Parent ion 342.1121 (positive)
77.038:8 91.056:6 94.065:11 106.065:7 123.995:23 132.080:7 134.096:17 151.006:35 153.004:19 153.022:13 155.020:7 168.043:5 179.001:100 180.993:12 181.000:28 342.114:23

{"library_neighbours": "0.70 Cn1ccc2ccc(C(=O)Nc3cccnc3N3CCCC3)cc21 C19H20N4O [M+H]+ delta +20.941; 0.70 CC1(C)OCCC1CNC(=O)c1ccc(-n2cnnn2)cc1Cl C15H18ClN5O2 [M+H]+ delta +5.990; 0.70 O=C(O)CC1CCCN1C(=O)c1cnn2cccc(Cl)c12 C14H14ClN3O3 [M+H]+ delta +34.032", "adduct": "[M+H]+", "formula": "C17H16ClN5O", "groups": "amide; benzene ring; aryl chloride", "smiles": "CCCc1ccccc1NC(=O)c1ccc(-n2cnnn2)cc1Cl", "instrument": "Bruker timsTOF Pro 2", "collision_energy": "20/40/60 eV combined", "ccs": "193.3"}
